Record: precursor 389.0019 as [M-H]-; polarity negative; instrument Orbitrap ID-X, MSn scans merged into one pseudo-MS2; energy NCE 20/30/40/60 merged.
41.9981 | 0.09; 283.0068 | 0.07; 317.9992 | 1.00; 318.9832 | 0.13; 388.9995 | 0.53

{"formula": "C17H9Cl2FN4O2", "fragments": "317.9992 C15H7Cl2FN3-, 41.9981 CNO-", "diagnostic_ions": "41.9981 = cyanate", "class": "Diphenylacetonitriles", "name": "Letrazuril", "smiles": "N#CC(c1ccc(F)cc1)c1c(Cl)cc(-n2ncc(=O)[nH]c2=O)cc1Cl"}
